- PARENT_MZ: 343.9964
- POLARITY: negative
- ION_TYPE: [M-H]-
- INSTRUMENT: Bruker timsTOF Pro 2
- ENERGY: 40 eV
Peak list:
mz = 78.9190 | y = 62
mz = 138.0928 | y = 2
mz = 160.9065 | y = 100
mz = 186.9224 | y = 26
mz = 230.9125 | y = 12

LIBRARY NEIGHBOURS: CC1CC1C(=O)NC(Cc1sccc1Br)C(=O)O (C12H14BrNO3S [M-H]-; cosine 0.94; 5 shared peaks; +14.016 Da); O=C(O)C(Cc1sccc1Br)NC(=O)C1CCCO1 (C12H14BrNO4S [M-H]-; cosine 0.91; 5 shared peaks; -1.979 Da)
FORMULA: C13H16BrNO3S
PRECURSOR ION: C13H15BrNO3S-
FRAGMENTS: 230.9125 C7H4BrO2S-; 186.9224 C6H4BrS-; 160.9065 C4H2BrS-; 78.9190 Br-
SMILES: CCC1(C(=O)NC(Cc2sccc2Br)C(=O)O)CC1
